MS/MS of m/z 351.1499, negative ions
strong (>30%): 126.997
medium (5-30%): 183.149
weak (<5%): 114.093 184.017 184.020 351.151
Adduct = [M-H]-
Neutral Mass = 352.1554
Candidate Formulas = C19H20F4N2 (+2.6 ppm), C18H25ClN2O3 (+5.1 ppm), C14H21FN8S (-6.3 ppm); 57 CHNOPSFCl formulas within 10 ppm
Formula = C18H25ClN2O3
Rdbe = 7
Groups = amide; benzene ring; piperidine; aryl chloride
Smiles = CC(C)CNC(=O)C1CCCN(C(=O)COc2ccc(Cl)cc2)C1
Instrument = Bruker timsTOF Pro 2
Collision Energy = stepped 20/40/60 eV
Ccs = 184.8
